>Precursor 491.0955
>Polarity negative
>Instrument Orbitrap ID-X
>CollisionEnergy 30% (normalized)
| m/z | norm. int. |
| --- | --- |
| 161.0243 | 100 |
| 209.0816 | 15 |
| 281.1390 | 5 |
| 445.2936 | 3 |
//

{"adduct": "[M+Cl]-", "candidate_formulas": "C20H24O12 (-1.5 ppm), C19H21N8O2PS (+3.3 ppm), C17H30ClF4O3PS (-3.7 ppm); 172 CHNOPSFCl formulas within 5 ppm", "formula": "C20H24O12", "fragments": "209.0816 C11H13O4-, 161.0243 C9H5O3-", "class": "Coumarin glycosides", "smiles": "O=c1ccc2ccc(OC3OC(COC4OCC(O)C(O)C4O)C(O)C(O)C3O)cc2o1"}
